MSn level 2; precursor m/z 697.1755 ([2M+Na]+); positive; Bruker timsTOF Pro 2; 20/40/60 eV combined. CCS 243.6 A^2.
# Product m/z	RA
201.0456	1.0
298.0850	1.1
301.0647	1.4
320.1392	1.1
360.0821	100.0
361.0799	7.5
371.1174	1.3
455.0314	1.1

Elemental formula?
C17H14F3NO3
Which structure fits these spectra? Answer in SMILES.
O=C(O)Cc1cccc(NC(=O)Cc2ccccc2C(F)(F)F)c1
